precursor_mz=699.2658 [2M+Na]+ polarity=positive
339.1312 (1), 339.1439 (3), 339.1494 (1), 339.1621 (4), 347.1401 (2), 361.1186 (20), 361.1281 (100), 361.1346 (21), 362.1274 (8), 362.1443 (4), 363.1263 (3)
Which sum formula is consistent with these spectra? C18H18N4O3. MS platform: Bruker timsTOF Pro 2. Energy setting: 20 eV. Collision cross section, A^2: 261.4.
